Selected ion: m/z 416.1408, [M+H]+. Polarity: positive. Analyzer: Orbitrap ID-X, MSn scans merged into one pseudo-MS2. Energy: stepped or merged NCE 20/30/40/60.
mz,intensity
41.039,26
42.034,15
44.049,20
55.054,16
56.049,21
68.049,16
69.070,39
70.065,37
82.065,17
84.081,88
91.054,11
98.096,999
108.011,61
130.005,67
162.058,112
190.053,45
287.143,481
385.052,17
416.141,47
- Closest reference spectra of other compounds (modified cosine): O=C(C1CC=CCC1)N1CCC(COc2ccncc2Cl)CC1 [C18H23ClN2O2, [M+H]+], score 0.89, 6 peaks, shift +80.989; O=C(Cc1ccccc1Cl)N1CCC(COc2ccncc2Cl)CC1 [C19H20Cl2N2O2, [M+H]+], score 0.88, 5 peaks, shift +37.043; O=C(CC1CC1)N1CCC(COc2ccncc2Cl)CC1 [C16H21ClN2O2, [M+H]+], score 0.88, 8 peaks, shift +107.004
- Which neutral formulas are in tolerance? C25H22NO3P (-0.5 ppm), C18H26ClN3O4S (+0.6 ppm), C14H19F2N9O2S (-3.7 ppm), C16H22F5N3O2S (-4.3 ppm), C17H15F2N9O2 (+4.4 ppm); 87 CHNOPSFCl formulas within 5 ppm
- Top-ranked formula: C18H26ClN3O4S
- What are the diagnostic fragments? 84.081 = tetrahydropyridinium (piperidine type)
- Annotated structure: CS(=O)(=O)N1CCC(C(=O)N2CCC(COc3ccncc3Cl)CC2)CC1
- Compound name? 3-chloro-4-{[1-(1-methanesulfonylpiperidine-4-carbonyl)piperidin-4-yl]methoxy}pyridine
